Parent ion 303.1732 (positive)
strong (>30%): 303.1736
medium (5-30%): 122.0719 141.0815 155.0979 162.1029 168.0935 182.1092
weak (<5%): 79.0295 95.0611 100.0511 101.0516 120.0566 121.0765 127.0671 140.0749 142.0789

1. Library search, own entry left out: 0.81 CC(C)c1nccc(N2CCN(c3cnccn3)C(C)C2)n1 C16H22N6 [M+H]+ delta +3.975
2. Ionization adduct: [M+H]+
3. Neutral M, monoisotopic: 302.1655
4. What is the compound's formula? C15H19FN6
5. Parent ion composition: C15H20FN6+
6. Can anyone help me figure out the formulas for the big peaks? 182.1092 C9H13FN3+, 168.0935 C8H11FN3+, 162.1029 C9H12N3+
7. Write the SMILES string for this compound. c1(F)c(C)nc(C)nc1N1CCN(c2cnccn2)C(C)C1
8. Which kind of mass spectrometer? Bruker timsTOF Pro 2
9. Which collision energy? stepped 20/40/60 eV
10. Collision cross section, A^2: 172.0
